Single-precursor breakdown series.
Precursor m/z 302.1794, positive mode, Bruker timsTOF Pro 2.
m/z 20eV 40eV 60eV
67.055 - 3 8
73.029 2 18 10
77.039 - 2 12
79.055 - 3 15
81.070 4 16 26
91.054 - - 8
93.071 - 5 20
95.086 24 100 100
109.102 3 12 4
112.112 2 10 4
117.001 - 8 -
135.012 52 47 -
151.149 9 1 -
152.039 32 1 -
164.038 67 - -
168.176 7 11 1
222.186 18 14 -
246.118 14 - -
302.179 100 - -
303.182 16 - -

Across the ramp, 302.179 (C15H28NO3S+) is the base peak at the low end and 95.086 (C7H11+) at the high end.
1. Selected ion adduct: [M+H]+
2. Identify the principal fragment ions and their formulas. 246.118 C11H20NO3S+; 222.186 C14H24NO+; 168.176 C11H22N+; 164.038 C5H10NO3S+; 152.039 C4H10NO3S+; 135.012 C4H7O3S+; 112.112 C7H14N+; 109.102 C8H13+
3. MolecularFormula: C15H27NO3S
4. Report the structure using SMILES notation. CC(C)C1N(C(=O)CCS(C)(=O)=O)CC12CCCCC2
